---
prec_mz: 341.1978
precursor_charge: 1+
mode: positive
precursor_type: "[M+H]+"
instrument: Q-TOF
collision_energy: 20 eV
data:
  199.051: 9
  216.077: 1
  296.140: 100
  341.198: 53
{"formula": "C19H24N4O2", "fragments": "296.140 C17H18N3O2+; 199.051 C11H7N2O2+", "smiles": "CN(C)C1(CNC(=O)c2cccnc2Oc2cccnc2)CCCC1"}
